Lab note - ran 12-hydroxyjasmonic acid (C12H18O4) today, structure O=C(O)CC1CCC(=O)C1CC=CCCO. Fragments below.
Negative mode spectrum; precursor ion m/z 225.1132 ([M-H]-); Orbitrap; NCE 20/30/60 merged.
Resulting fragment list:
59.0134	100
225.1124	66
41.0029	9
147.0812	4
165.0916	3
97.0655	3
